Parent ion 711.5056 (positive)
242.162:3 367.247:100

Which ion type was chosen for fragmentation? [2M+Na]+. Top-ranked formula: C20H32N4O. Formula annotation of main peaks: 367.247 C20H32N4NaO+. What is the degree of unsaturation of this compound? 7. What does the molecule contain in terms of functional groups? tertiary amine; urea; pyridine; piperidine. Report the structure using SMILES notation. CN(Cc1cccnc1)CC1CCCN(C(=O)NCC2CCCC2)C1. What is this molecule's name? N-(cyclopentylmethyl)-3-({methyl[(pyridin-3-yl)methyl]amino}methyl)piperidine-1-carboxamide. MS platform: Bruker timsTOF Pro 2. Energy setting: 20/40/60 eV combined. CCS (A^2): 267.4.
